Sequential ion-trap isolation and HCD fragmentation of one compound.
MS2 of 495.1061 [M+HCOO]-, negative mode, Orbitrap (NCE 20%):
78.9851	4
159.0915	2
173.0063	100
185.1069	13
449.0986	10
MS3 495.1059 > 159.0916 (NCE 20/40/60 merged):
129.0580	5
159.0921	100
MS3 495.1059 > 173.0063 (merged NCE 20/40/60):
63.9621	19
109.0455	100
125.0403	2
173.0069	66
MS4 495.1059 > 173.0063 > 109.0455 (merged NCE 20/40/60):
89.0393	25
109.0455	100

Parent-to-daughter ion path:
C22H24FN2O6S2- -(C12H13FO6S2)-> C10H11N2-
FORMULA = C21H23FN2O4S2
SMILES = Cc1cc(S(=O)(=O)C2CS(=O)(=O)CC2NCCc2c[nH]c3ccccc23)ccc1F
